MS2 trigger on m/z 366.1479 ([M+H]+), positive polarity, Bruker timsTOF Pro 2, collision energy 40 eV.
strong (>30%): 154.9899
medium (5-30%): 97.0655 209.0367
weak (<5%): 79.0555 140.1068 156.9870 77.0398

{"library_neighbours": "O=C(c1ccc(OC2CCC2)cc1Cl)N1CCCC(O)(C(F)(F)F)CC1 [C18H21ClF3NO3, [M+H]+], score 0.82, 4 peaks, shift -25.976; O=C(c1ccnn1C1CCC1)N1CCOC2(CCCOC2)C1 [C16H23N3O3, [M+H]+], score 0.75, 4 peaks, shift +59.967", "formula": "C19H24ClNO4", "precursor_ion": "C19H25ClNO4+", "fragments": "209.0367 C11H10ClO2+; 154.9899 C7H4ClO2+; 97.0655 C6H9O+; 79.0555 C6H7+", "smiles": "O=C(c1ccc(OC2CCC2)cc1Cl)N1CCOC2(CCCOC2)C1"}
